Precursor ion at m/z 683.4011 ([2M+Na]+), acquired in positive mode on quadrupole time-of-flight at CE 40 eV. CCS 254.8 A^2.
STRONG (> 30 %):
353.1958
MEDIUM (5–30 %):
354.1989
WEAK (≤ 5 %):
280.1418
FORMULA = C18H26N4O2
FRAGMENTS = 353.1958 C18H26N4NaO2+, 280.1418 C15H19N3NaO+
RDBE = 8
NAME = 2-{1-[(1-ethyl-1H-indazol-3-yl)methyl]-3-hydroxypiperidin-3-yl}-N-methylacetamide
SMILES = CCn1nc(CN2CCCC(O)(CC(=O)NC)C2)c2ccccc21
